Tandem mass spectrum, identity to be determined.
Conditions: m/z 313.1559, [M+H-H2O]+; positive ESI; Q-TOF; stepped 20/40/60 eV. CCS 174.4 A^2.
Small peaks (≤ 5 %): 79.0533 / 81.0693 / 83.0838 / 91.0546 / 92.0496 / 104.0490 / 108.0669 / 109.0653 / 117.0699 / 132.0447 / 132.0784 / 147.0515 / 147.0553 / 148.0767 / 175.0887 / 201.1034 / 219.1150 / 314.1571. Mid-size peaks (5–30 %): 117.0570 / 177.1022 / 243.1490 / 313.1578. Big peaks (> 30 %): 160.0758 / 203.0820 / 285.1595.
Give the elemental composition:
C18H22N2O4
Assigned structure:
O=C(CC1(C(=O)O)CCCC1)Nc1cccc(N2CCCC2=O)c1
Annotated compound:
1-({[3-(2-oxopyrrolidin-1-yl)phenyl]carbamoyl}methyl)cyclopentane-1-carboxylic acid
